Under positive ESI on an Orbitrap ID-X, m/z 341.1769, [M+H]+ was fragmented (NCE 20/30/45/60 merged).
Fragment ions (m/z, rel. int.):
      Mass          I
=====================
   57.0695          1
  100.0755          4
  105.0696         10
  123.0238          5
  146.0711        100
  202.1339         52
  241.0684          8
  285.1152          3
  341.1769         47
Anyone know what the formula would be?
C19H21FN4O
Compound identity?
2-FLUORO-N-{2-[3-(2-METHYLPROPYL)-3H-IMIDAZO[4,5-B]PYRIDIN-2-YL]ETHYL}BENZAMIDE
Resolved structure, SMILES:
CC(C)Cn1c(CCNC(=O)c2ccccc2F)nc2cccnc21
